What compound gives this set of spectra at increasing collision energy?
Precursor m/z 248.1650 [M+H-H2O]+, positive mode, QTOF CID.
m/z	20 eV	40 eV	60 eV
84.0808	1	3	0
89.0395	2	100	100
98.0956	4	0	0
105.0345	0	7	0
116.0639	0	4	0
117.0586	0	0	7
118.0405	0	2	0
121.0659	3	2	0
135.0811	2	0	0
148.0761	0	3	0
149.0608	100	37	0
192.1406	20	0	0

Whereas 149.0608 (C9H9O2+) is the most intense fragment under gentle conditions, 89.0395 (C7H5+) prevails under harsh ones.
- Formula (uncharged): C15H23NO3
- Can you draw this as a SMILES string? CCN(CC(C)(C)O)C(=O)c1ccc(COC)cc1
